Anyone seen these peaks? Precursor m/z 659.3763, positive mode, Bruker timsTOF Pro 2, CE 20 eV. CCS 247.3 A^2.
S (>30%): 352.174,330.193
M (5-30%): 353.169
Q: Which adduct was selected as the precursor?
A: [2M+H]+
Q: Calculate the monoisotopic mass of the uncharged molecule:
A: 329.1852
Q: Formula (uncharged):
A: C17H23N5O2
Q: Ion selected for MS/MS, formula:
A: C34H47N10O4+
